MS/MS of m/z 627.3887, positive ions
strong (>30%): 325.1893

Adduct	[2M+Na]+
Neutral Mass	302.1994
Formula	C18H26N2O2
Instrument	Bruker timsTOF Pro 2
Collision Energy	20 eV
Ccs	254.1
